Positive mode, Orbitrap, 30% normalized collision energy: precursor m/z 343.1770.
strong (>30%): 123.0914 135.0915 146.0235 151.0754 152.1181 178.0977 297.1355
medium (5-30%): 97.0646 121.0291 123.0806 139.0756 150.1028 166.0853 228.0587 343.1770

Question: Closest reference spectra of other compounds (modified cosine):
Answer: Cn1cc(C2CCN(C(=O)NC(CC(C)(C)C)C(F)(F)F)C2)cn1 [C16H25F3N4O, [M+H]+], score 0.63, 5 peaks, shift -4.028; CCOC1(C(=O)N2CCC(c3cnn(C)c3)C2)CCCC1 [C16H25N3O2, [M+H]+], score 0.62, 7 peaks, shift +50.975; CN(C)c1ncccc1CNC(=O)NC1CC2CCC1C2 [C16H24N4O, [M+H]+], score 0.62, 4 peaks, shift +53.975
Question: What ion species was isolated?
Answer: [M+H]+
Question: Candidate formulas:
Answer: C18H22N4O3 (+1.6 ppm), C13H23ClN8O (+4.1 ppm), C14H30O7S (-4.4 ppm); 22 CHNOPSFCl formulas within 5 ppm
Question: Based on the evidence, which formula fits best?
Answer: C18H22N4O3
Question: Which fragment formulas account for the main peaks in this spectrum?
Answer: 297.1355 C16H17N4O2+; 178.0977 C9H12N3O+; 152.1181 C8H14N3+; 151.0754 C9H11O2+; 150.1028 C8H12N3+; 146.0235 C8H4NO2+; 135.0915 C8H11N2+; 123.0914 C7H11N2+
Question: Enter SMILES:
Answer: CCOC(=O)c1ccc(NC(=O)N2CCC(c3cnn(C)c3)C2)cc1
